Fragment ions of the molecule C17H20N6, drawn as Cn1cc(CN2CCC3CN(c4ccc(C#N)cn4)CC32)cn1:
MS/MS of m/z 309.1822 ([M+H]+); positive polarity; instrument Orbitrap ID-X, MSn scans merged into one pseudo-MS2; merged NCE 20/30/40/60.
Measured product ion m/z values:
intense (30-100%)	42.0338 [C2H4N+], 95.0601 [C5H7N2+]
moderate (5-30%)	54.0338 [C3H4N+], 309.1821 [C17H21N6+]
faint (0-5%)	68.0494 [C4H6N+]
